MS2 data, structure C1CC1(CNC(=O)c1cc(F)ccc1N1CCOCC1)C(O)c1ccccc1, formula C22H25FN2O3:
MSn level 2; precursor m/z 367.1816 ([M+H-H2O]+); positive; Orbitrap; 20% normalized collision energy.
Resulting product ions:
    143.0856=23
    162.0714=10
    206.0615=2
    208.0770=100
    223.0878=2
    237.1036=3
    263.1184=3
    367.1812=42
